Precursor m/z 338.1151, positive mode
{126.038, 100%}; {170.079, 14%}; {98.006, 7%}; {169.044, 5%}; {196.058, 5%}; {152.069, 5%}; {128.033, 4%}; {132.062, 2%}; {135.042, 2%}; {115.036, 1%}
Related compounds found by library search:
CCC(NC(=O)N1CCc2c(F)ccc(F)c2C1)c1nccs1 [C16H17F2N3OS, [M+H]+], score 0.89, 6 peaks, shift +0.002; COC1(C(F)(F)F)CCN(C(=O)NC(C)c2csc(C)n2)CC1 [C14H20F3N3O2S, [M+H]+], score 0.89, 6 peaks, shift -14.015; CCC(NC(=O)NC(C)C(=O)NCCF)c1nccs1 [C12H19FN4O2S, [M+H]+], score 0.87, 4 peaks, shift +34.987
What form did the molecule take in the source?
[M+H]+
Anyone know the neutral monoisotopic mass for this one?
337.1072
Molecular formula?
C13H18F3N3O2S
Top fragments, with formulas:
196.058 C7H9F3NO2+, 170.079 C6H11F3NO+, 152.069 C6H9F3N+, 98.006 C4H4NS+
Which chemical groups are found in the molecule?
alcohol; urea; piperidine; thiazole; trifluoromethyl
Candidate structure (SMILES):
N1(C(=O)NC(CC)c2nccs2)CCC(O)(C(F)(F)F)CC1
MS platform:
Bruker timsTOF Pro 2
Which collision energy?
40 eV
CCS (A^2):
172.4
